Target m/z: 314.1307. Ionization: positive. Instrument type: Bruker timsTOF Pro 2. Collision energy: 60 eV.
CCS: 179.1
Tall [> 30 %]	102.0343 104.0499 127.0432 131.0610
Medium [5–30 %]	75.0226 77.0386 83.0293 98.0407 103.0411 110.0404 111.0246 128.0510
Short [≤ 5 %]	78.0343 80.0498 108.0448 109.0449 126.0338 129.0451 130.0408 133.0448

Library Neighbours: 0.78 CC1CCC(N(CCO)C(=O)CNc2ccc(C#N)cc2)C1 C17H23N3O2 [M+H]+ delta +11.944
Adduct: [M+H]+
Candidate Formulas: C11H24ClN3O3S (+2.3 ppm), C17H16FN3O2 (+2.5 ppm), C9H21ClFN7S (-5.6 ppm), C12H16F5N3O (+6.6 ppm), C10H13F2N9O (+7.4 ppm); 36 CHNOPSFCl formulas within 10 ppm
Formula: C17H16FN3O2
Fragments: 127.0432 C6H6FNO+; 104.0499 C7H6N+; 102.0343 C7H4N+
Diagnostic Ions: 109.0449 = fluorobenzyl; 77.0386 = phenyl
Groups: amide; aniline nitrogen; nitrile; benzene ring; aryl fluoride
Smiles: CCOc1cc(F)ccc1NC(=O)CNc1ccc(C#N)cc1
